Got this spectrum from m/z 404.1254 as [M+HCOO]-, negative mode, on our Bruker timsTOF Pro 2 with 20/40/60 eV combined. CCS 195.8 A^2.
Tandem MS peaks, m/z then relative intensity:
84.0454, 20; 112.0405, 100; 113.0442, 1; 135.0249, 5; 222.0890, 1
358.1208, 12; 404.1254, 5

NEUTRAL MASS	359.1281
FORMULA	C18H18FN3O4
PRECURSOR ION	C19H19FN3O6-
FRAGMENTS	358.1208 C18H17FN3O4-, 135.0249 C8H4FO-, 112.0405 C5H6NO2-, 84.0454 C4H6NO-
RDBE	11
GROUPS	amide; lactam; benzene ring; furan; aryl fluoride
SMILES	CNC(=O)C1CC(=O)N(C2CN(C(=O)c3cc4cccc(F)c4o3)C2)C1
